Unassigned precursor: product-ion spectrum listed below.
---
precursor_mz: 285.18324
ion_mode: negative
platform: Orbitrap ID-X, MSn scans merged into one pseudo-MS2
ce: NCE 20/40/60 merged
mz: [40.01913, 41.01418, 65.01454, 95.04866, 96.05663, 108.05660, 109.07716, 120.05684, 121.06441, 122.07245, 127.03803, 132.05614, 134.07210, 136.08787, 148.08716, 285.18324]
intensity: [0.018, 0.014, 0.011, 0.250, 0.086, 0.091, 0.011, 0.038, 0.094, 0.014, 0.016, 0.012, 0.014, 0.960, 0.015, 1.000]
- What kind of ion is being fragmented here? [M-H]-
- what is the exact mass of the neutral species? 286.1906
- Parent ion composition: C15H21N6-
- Note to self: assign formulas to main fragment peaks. 136.08787 C7H10N3-; 121.06441 C6H7N3-; 108.05660 C5H6N3-; 96.05663 C4H6N3-; 95.04866 C4H5N3-
- Propose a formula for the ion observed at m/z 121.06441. C6H7N3-
- Single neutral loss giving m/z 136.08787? C8H11N3
- From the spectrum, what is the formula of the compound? C15H22N6
- Rings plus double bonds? 8
- Detected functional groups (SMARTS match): piperidine, pyrimidine
- 2D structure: Cc1nc(C2CCCN(c3cc(C(C)C)ncn3)C2)n[nH]1
